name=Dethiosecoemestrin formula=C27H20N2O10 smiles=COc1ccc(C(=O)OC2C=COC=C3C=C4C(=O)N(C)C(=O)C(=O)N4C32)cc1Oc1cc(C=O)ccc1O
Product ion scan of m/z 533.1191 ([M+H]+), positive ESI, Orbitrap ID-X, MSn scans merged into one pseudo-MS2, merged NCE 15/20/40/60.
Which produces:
51.023: 205, 77.039: 154, 95.049: 41, 104.050: 72, 105.034: 183, 120.045: 22, 131.037: 59, 132.044: 502, 160.040: 125, 178.050: 80, 217.061: 23, 245.056: 999, 271.061: 20
